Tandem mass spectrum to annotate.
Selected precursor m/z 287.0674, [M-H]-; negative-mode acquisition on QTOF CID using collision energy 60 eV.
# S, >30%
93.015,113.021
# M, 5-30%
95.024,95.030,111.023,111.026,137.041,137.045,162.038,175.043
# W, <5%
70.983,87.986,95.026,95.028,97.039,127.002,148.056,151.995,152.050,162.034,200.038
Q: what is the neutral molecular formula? C12H14F2N2O2S
2D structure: CC(NC(=O)CSCC(N)=O)c1ccc(F)cc1F
